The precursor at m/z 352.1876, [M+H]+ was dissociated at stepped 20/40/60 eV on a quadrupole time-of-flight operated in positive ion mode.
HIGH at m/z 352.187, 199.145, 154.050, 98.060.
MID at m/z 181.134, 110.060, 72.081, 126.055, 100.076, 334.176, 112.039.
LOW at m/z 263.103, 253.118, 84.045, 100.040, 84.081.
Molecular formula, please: C17H25N3O5. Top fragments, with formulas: 199.145 C10H19N2O2+, 154.050 C7H8NO3+, 98.060 C5H8NO+. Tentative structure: O=C(CCN1C(=O)CCC1=O)N1CCCC(O)(C(=O)N2CCCC2)C1. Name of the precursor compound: 1-{3-[3-hydroxy-3-(pyrrolidine-1-carbonyl)piperidin-1-yl]-3-oxopropyl}pyrrolidine-2,5-dione.
